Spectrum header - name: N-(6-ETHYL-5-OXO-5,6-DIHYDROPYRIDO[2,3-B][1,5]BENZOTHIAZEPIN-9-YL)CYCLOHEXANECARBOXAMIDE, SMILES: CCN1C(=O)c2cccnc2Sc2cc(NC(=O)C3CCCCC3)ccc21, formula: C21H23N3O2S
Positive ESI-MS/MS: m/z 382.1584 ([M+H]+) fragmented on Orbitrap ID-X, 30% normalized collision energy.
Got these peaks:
272.0855 100
83.0853 52
239.1054 32
382.1583 30
55.0541 9
349.1785 7
